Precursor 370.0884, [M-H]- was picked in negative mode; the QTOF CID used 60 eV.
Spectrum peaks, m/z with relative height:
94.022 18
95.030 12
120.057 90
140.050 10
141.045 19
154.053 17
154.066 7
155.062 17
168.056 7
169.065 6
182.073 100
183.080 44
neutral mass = 371.0951
precursor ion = C15H17FN3O5S-
fragments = 120.057 C6H6N3-; 95.030 C6H4F-; 94.022 C6H3F-
formula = C15H18FN3O5S
rdbe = 8
groups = carboxylic acid; methoxy; sulfonamide; benzene ring; pyrazole; aryl fluoride
smiles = S(=O)(=O)(Nc1c(C)nn(CCOC)c1C)c1ccc(C(=O)O)cc1F
